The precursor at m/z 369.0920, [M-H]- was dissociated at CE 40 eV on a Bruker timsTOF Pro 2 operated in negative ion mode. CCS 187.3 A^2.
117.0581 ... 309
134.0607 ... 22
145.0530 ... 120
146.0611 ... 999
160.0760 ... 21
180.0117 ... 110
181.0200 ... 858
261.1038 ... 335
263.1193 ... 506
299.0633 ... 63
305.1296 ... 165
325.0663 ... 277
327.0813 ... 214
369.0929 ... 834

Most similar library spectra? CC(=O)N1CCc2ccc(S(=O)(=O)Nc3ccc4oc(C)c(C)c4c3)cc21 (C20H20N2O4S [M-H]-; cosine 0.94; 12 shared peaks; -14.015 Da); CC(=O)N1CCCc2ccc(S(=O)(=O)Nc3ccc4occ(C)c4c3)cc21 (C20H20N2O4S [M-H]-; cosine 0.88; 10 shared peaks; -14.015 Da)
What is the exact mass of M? 370.0987
Candidate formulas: C11H20ClFN6O3S (+0.7 ppm), C14H21F3N2O2S2 (-1.0 ppm), C19H18N2O4S (+1.5 ppm), C11H22F3O8P (-3.1 ppm), C11H23Cl2F3N4S (+5.5 ppm); 139 CHNOPSFCl formulas within 10 ppm
Suggest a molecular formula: C19H18N2O4S
Formula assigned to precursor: C19H17N2O4S-
Neutral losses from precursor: C2H2O (ketene) to 327.0813
Please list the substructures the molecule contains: amide; aniline nitrogen; sulfonamide; benzene ring; furan
Identify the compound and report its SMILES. CC(=O)N1CCc2ccc(S(=O)(=O)Nc3ccc4occ(C)c4c3)cc21
